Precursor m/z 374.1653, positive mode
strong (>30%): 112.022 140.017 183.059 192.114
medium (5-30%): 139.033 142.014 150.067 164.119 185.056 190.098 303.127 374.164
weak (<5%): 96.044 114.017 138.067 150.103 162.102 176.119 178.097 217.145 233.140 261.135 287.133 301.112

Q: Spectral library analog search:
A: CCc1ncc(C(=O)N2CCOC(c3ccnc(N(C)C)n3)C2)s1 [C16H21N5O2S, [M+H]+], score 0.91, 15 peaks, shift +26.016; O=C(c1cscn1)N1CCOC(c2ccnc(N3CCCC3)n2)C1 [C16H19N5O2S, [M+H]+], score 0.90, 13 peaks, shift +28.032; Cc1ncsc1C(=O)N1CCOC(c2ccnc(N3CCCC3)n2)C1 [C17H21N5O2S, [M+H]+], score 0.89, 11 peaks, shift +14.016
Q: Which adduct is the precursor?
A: [M+H]+
Q: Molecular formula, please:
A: C18H23N5O2S
Q: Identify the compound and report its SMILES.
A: CCc1ncc(C(=O)N2CCOC(c3ccnc(N4CCCC4)n3)C2)s1
Q: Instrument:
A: Bruker timsTOF Pro 2
Q: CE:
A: 40 eV
Q: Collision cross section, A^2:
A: 192.7
